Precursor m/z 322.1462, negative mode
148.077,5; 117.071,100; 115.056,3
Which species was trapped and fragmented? [M-H]-
Monoisotopic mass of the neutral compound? 323.1521
Elemental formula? C20H21NO3
Give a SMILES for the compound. Cc1cccc(C(=O)N2CC(C(=O)O)C(c3ccccc3)C2)c1C
MS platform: Bruker timsTOF Pro 2
Which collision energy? 40 eV
CCS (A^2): 194.3
